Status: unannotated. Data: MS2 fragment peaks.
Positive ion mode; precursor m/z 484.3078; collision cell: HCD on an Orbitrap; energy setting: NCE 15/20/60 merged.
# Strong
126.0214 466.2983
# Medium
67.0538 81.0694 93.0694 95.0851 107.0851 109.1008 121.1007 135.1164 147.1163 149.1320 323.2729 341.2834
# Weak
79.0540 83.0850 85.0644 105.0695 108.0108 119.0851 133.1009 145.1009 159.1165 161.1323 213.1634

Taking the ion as [M+H]+, the neutral mass is 484.3078 - 1.0073 = 483.3005 Da.
Of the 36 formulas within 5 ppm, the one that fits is C26H45NO5S (-2.7 ppm, RDBE 5).
Subformula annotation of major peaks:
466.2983 C26H44NO4S+, loss of water (H2O)
341.2834 C24H37O+, loss of C2H9NO4S
135.1164 C10H15+, loss of C16H31NO5S
126.0214 C2H8NO3S+, loss of C24H38O2
107.0851 C8H11+, loss of C18H35NO5S
95.0851 C7H11+, loss of C19H35NO5S
81.0694 C6H9+, loss of C20H37NO5S
Fragments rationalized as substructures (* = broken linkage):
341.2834 *C(=O)CCC(C)C1CCC2C3CCC4CC(*)CCC4(C)C3CCC12C
126.0214 *NCCS(=O)(=O)O
Compound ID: Taurolithocholic acid; molecular formula C26H45NO5S; SMILES C1C(O)CCC2(C)C1CCC1C2CCC2(C)C(C(C)CCC(=O)NCCS(=O)(=O)O)CCC12
Natural-product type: Terpenoids; Steroids
